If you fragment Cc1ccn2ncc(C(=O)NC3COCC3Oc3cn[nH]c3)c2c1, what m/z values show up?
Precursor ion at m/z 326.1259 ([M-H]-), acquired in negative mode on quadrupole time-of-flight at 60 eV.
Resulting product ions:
mz,intensity,formula
131.0614,100,C8H7N2-
82.0180,50,
130.0527,7,C5H8NO3-
156.0570,5,C9H6N3-
83.0253,5,C3H3N2O-
103.0550,3,
Collision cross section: 174.4
